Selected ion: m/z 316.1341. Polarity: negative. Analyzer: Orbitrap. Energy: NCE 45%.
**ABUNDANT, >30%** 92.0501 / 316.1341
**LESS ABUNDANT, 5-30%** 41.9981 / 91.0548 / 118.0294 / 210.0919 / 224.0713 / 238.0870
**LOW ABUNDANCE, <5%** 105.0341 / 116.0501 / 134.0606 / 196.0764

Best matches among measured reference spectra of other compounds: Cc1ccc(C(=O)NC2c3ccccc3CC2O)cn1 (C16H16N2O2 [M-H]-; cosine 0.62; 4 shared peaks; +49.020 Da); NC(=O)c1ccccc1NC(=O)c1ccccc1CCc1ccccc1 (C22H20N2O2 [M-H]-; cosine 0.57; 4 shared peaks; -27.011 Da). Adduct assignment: [M-H]-. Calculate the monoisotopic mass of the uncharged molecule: 317.1416. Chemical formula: C21H19NO2. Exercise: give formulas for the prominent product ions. 238.0870 C15H12NO2-; 224.0713 C14H10NO2-; 210.0919 C14H12NO-; 134.0606 C8H8NO-; 118.0294 C7H4NO-; 92.0501 C6H6N-; 91.0548 C7H7-; 41.9981 CNO-. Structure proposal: Cc1ccc(C(=O)Nc2cccc(C(O)c3ccccc3)c2)cc1.
